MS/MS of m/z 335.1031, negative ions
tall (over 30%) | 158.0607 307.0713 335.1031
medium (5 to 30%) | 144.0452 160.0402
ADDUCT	[M-H]-
CANDIDATE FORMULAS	C16H20ClF3O2 (0.0 ppm), C19H16N2O4 (-1.9 ppm), C19H22ClFS (-3.3 ppm), C9H17ClF4N6O (+4.5 ppm), C14H19F3N2O2S (-4.6 ppm); 37 CHNOPSFCl formulas within 5 ppm
FORMULA	C19H16N2O4
PRECURSOR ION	C19H15N2O4-
NEUTRAL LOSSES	C2H4 (ethylene) to 307.0713
RDBE	13
GROUPS	amide; benzene ring; pyridine
SMILES	C1COc2ccc(NC(=O)c3cc(=O)n(C)c4ccccc34)cc2O1
NAME	CeMMEC13
INSTRUMENT	Orbitrap ID-X
COLLISION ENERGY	30% (normalized)
